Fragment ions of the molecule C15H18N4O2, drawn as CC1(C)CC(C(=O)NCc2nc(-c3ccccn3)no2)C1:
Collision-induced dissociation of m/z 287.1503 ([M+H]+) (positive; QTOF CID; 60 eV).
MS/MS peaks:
m/z | 相対強度 | 帰属
78.0340 | 100 | C5H4N+
83.0860 | 5 | C6H11+
105.0450 | 19 | 
120.0555 | 21 | C6H6N3+
121.0404 | 2 | 
148.0519 | 12 | C7H6N3O+
Collision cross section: 175.5
